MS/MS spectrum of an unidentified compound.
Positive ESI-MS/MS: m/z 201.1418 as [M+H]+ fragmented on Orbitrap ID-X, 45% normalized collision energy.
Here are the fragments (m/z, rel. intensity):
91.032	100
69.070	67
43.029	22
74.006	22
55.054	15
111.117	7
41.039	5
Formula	C10H20N2S
Smiles	CSC1=NC(C)(C)CCC(C)(C)N1
